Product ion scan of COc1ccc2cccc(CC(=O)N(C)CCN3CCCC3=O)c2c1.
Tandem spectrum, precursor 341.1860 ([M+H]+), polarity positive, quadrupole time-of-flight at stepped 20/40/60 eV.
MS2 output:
{84.0815, 4} <C5H10N+>
{112.0768, 100} <C6H10NO+>
{125.1084, 39} <C7H13N2+>
{128.0631, 17} <C10H8+>
{141.0710, 3} <C11H9+>
{143.1190, 62} <C7H15N2O+>
{156.0580, 8} <C11H8O+>
{171.0817, 73} <C12H11O+>
{256.1346, 8} <C16H18NO2+>
{341.1866, 15} <C20H25N2O3+>
